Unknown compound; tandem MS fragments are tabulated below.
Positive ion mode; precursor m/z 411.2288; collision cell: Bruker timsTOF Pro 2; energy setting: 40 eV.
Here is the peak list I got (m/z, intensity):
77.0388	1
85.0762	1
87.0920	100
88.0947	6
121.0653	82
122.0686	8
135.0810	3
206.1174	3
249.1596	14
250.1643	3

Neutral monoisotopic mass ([M+H]+): 411.2288 - 1.0073 = 410.2215 Da
82 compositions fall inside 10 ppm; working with C24H30N2O4 (+2.4 ppm; RDBE 11).
Proposed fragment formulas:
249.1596 C14H21N2O2+, loss of C10H10O2
206.1174 C12H16NO2+, loss of C12H15NO2
121.0653 C8H9O+, loss of C16H22N2O3; methoxybenzyl
87.0920 C4H11N2+, loss of C20H20O4
Fragment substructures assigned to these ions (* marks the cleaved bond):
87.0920 *N1CCN(*)CC1
Hence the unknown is COc1ccc(CCC(=O)N2CCN(C(=O)CCc3ccc(OC)cc3)CC2)cc1, corresponding to C24H30N2O4.
